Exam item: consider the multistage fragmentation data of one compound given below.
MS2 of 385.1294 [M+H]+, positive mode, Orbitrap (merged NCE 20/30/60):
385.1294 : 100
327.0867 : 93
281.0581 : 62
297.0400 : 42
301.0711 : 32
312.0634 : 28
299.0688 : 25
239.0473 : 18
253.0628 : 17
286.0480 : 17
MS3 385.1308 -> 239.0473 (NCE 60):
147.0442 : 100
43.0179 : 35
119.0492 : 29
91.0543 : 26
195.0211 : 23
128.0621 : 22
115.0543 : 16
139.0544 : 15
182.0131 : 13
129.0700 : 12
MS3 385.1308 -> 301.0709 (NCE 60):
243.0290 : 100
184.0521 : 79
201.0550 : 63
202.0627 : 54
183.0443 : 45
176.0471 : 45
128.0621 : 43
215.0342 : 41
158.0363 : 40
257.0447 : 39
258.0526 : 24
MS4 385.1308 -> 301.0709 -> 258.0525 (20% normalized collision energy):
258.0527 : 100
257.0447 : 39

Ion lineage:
C21H21O7+ -(C5H8O)-> C16H13O6+ -(C2H3O)-> C14H10O5+
Question: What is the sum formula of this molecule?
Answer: C21H20O7
Question: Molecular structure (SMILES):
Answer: COc1c2c(c(O)c3c(=O)c4c(OC)cccc4oc13)C1CCCC(C)(O2)O1
